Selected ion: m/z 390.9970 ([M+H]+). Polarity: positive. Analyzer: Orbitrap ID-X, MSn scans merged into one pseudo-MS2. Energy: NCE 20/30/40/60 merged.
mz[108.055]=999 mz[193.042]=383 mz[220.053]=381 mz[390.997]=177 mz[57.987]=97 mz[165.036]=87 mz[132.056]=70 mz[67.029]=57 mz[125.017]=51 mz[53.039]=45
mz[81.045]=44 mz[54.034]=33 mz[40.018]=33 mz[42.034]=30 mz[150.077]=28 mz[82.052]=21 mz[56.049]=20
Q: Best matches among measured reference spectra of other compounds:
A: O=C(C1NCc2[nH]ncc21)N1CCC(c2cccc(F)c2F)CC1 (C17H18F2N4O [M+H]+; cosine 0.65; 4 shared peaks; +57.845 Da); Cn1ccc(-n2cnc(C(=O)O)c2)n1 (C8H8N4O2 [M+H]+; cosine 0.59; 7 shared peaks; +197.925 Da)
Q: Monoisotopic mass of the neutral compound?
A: 389.9898
Q: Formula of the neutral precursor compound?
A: C14H11BrN6OS
Q: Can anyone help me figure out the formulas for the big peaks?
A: 81.045 C4H5N2+; 67.029 C3H3N2+
Q: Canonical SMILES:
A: Cc1cc(-c2nnc3sc(COc4ccc(Br)cc4)nn23)n[nH]1
